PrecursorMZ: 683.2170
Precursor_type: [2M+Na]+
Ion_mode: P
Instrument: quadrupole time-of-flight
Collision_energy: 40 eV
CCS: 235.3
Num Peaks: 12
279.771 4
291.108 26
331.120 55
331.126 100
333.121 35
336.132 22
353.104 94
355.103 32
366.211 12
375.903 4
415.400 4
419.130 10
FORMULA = C15H20ClFN2O3
